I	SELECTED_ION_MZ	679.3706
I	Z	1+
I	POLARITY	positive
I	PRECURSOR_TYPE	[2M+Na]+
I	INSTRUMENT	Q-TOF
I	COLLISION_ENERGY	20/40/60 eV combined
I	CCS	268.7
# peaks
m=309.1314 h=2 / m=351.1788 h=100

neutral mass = 328.1899
formula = C18H24N4O2
